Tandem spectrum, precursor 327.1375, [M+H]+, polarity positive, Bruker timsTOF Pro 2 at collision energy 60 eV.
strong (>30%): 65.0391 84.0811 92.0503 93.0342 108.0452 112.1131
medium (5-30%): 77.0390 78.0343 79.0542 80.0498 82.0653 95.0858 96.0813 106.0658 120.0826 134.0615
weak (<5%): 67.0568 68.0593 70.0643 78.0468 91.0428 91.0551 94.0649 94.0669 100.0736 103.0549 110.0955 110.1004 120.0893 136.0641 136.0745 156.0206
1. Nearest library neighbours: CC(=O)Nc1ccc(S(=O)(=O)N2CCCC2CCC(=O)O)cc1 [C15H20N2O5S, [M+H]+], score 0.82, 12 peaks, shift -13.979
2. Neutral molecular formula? C15H22N2O4S
3. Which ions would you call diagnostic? 84.0811 = tetrahydropyridinium (piperidine type), 77.0390 = phenyl
4. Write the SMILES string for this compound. CC(=O)Nc1ccc(S(=O)(=O)N2CCCCC2C(C)O)cc1
